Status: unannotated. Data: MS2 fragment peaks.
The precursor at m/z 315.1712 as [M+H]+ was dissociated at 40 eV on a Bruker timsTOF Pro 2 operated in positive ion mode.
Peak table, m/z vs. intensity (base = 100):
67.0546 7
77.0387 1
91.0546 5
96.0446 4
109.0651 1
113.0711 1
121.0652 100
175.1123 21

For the [M+H]+ case the neutral comes to 315.1712 - 1.0073 = 314.1639 Da.
formula_candidates=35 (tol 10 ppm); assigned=C18H22N2O3; error=+2.8 ppm; rdbe=9
Fragment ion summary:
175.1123 C12H15O+, loss of C6H8N2O2
121.0652 C8H9O+, loss of C10H14N2O2
96.0446 C5H6NO+, loss of C13H17NO2
91.0546 C7H7+, loss of C11H16N2O3
67.0546 C5H7+, loss of C13H16N2O3
Our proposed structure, COc1cccc(C2(C(=O)NCc3cc(C)no3)CCCC2)c1, matches the formula C18H22N2O3.
